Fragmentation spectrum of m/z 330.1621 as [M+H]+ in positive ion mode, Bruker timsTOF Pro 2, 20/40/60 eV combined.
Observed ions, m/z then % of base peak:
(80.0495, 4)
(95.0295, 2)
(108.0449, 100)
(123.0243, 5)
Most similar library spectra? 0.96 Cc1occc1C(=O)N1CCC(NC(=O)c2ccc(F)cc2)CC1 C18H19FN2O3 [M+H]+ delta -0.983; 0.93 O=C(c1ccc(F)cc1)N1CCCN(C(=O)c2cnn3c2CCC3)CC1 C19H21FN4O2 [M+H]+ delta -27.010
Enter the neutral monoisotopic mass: 329.1540
What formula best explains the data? C18H20FN3O2
Give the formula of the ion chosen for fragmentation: C18H21FN3O2+
Main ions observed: 123.0243 C7H4FO+, 108.0449 C6H6NO+, 80.0495 C5H6N+
Which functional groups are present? amide, benzene ring, piperidine, aryl fluoride
Best-matching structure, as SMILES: Cc1[nH]ccc1C(=O)NC1CCN(C(=O)c2ccccc2F)CC1
What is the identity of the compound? N-[1-(2-fluorobenzoyl)piperidin-4-yl]-2-methyl-1H-pyrrole-3-carboxamide
